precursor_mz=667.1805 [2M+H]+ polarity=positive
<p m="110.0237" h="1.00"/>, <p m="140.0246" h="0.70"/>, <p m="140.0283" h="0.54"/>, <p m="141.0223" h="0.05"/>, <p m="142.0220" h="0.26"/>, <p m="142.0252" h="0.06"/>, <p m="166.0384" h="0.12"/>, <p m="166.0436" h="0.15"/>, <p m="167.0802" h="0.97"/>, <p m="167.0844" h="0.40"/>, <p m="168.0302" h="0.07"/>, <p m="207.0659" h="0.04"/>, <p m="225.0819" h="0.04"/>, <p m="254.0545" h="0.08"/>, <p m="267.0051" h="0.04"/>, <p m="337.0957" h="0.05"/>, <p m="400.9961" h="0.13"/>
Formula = C16H16ClN3O3
Fragments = 166.0436 C9H9ClN+, 110.0237 C5H4NO2+
Smiles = Cc1ocnc1C(=O)N(C)C1CCN(c2ccccc2Cl)C1=O
Instrument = Bruker timsTOF Pro 2
Collision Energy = 60 eV
